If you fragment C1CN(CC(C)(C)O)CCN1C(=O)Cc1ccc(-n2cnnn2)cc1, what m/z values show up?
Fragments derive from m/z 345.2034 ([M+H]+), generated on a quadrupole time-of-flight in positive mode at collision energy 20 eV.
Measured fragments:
{98.0969, 5} C6H12N+; {131.0607, 6};
{141.1395, 42} C8H17N2+; {159.1503, 8} C8H19N2O+;
{202.0978, 2}; {228.1137, 12};
{256.1447, 9}; {274.1548, 4};
{299.1872, 100}; {317.1975, 22};
{345.2035, 12} C17H25N6O2+
Collision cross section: 180.3
